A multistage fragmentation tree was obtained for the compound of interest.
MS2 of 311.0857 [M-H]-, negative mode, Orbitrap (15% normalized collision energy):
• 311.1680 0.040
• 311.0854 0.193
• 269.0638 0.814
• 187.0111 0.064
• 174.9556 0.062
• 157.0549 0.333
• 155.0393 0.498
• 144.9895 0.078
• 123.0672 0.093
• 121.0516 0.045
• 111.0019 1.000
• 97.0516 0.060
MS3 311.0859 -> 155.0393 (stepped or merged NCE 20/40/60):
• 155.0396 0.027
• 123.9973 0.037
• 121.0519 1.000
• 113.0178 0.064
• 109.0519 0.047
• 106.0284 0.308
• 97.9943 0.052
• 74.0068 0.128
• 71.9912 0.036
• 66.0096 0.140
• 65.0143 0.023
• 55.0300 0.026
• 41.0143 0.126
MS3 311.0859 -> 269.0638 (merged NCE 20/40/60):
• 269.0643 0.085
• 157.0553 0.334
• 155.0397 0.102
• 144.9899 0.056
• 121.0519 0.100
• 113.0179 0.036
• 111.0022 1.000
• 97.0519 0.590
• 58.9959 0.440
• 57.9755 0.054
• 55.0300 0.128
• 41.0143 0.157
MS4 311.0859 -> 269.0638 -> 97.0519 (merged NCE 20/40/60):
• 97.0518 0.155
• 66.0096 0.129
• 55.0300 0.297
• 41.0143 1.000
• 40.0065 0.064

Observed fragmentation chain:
C10H15N8S2- -(C5H8N4S)-> C5H7N4S-
C10H15N8S2- -(CH2N2)-> C9H13N6S2- -(C6H8N2S2)-> C3H5N4-
- Neutral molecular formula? C10H16N8S2
- Candidate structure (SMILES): CN=C(NC#N)NCCSCc1csc(N=C(N)N)n1
- Proposed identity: Tiotidine
